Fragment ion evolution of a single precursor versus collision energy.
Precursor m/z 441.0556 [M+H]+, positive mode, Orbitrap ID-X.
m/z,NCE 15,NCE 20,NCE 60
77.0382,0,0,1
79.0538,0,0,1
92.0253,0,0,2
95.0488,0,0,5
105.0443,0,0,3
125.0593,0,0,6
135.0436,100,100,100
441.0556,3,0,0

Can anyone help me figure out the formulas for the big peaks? 135.0436 C8H7O2+. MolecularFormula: C20H17BrN4O3. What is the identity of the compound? N-[(4-BROMOPHENYL)METHYL]-3-(4-METHOXYBENZAMIDO)PYRAZINE-2-CARBOXAMIDE. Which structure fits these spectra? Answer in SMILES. COc1ccc(C(=O)Nc2nccnc2C(=O)NCc2ccc(Br)cc2)cc1.
